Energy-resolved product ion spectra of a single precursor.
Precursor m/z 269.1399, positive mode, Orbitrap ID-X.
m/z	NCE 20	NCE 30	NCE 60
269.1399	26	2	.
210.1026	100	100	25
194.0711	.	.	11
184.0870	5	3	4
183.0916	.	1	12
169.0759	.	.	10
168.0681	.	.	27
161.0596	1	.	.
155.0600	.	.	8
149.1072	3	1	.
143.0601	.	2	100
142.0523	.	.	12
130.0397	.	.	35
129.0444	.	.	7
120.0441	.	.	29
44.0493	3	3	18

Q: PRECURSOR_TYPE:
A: [M+H]+
Q: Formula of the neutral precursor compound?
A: C15H16N4O
Q: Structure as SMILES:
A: CC(=O)NC(C)c1cnn(-c2ccc(C#N)cc2)c1C
